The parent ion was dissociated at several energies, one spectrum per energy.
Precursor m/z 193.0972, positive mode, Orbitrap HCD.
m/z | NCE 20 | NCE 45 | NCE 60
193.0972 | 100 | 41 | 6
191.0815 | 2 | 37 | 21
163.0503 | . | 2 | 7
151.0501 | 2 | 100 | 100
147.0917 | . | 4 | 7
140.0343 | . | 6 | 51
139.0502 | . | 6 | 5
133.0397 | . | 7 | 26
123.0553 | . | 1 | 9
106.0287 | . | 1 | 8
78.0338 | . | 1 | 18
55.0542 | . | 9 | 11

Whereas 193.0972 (C10H13N2O2+) is the most intense fragment under gentle conditions, 151.0501 (C7H7N2O2+) prevails under harsh ones.
{"adduct": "[M+H]+", "fragments": "151.0501 C7H7N2O2+, 133.0397 C7H5N2O+, 78.0338 C5H4N+, 55.0542 C4H7+", "formula": "C10H12N2O2", "smiles": "c1(N2CCCC2)ccc(C(=O)O)cn1"}
